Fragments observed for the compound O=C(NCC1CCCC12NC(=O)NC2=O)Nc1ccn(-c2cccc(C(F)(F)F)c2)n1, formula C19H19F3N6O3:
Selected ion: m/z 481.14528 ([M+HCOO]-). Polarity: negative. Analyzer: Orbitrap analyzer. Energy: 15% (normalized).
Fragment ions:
strong: 182.09357,208.07281,435.13959
